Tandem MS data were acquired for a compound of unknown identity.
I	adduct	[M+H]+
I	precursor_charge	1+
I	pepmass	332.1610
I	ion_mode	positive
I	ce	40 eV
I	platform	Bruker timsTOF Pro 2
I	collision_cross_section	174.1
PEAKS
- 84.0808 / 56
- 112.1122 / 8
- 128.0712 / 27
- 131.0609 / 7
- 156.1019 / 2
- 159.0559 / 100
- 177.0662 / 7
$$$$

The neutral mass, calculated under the [M+H]+ assumption, is 332.1610 - 1.0073 = 331.1537 Da.
43 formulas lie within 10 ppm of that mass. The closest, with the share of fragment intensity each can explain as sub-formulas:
C10H21N9O2S -0.5 ppm, 52%
C17H21N3O4 +1.6 ppm, 100%
C13H25F3NO3P +4.0 ppm, 97%
C15H18FN7O -5.9 ppm, 87%
C17H22ClN5 -8.0 ppm, 82%
We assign C17H21N3O4, which fits the MS/MS peaks best (+1.6 ppm; RDBE = 9).
Interpreting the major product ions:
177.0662 C9H9N2O2+, loss of C8H13NO2
159.0559 C9H7N2O+, loss of C8H15NO3
128.0712 C6H10NO2+, loss of C11H12N2O2
112.1122 C7H14N+, loss of C10H8N2O4
84.0808 C5H10N+, loss of C12H12N2O4; tetrahydropyridinium (piperidine type)
Hence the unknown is CCOC(=O)N1CCC(OC(=O)c2cn3ccc(C)cc3n2)CC1, corresponding to C17H21N3O4.
Alternative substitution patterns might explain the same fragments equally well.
